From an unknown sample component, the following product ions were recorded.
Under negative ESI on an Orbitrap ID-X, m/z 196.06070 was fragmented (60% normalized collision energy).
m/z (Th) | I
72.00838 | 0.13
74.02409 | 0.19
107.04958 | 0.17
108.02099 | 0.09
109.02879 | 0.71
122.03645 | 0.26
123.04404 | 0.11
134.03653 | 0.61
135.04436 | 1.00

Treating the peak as [M-H]- leaves a neutral of 196.06070 + 1.0073 = 197.0680 Da.
Filtering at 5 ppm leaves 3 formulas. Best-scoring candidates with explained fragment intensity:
C10H12FNS +2.7 ppm, 0%
C7H13F2NOS -3.1 ppm, 0%
C9H11NO4 -4.2 ppm, 100%
In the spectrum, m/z 135.04436 is attributed to C8H7O2- from C9H11NO4, which C10H12FNS cannot reproduce.
The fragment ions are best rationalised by C9H11NO4 (delta -4.2 ppm, RDBE 5).
Peak-by-peak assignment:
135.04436 C8H7O2-, loss of CH3NO2
134.03653 C8H6O2-, loss of CH4NO2
123.04404 C7H7O2-, loss of C2H3NO2
122.03645 C7H6O2-, loss of C2H4NO2
109.02879 C6H5O2-, loss of C3H5NO2
108.02099 C6H4O2-, loss of C3H6NO2
107.04958 C7H7O-, loss of C2H3NO3
74.02409 C2H4NO2-, loss of C7H6O2; glycinate
72.00838 C2H2NO2-, loss of C7H8O2
Product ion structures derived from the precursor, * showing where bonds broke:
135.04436 *C(*)Cc1ccc(O)c(O)c1
134.03653 *C(*)Cc1ccc(O)c(O)c1
123.04404 *Cc1ccc(O)c(O)c1
122.03645 *Cc1ccc(O)c(O)c1
Hit: Dl-dopa, C9H11NO4, NC(Cc1ccc(O)c(O)c1)C(=O)O
Why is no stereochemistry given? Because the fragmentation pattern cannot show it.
